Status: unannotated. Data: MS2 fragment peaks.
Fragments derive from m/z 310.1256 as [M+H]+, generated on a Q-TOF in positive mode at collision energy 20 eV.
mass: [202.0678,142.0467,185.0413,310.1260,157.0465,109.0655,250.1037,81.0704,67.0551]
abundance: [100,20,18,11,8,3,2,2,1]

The [M+H]+ assignment implies a neutral mass of 310.1256 - 1.0073 = 309.1183 Da.
formula_candidates=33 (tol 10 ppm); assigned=C16H17F2NO3; error=+2.2 ppm; rdbe=8
Candidate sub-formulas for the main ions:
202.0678 C9H10F2NO2+, loss of C7H8O
185.0413 C9H7F2O2+, loss of C7H11NO
157.0465 C8H7F2O+, loss of C8H11NO2
142.0467 C7H6F2N+, loss of C9H12O3
Formula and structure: C16H17F2NO3; COC(=O)C(NC(=O)CC1C=CCC1)c1cc(F)ccc1F
